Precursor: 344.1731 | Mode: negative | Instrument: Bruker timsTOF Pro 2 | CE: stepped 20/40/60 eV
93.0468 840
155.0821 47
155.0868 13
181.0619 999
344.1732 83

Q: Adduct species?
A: [M-H]-
Q: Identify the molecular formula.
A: C17H23N5O3
Q: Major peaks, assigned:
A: 155.0821 C7H11N2O2-; 93.0468 C5H5N2-
Q: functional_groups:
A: urea, pyridine
Q: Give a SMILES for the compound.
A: CC(C)c1noc(C(NC(=O)Nc2cccnc2)C2CCOCC2)n1
Q: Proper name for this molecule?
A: 1-[(oxan-4-yl)[3-(propan-2-yl)-1,2,4-oxadiazol-5-yl]methyl]-3-(pyridin-3-yl)urea
